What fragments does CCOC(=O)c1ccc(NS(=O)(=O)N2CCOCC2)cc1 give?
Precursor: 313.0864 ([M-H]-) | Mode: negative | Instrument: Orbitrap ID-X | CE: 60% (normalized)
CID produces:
{134.024[5]; 135.032[12]; 162.055[6]; 163.063[100]; 164.071[3]}
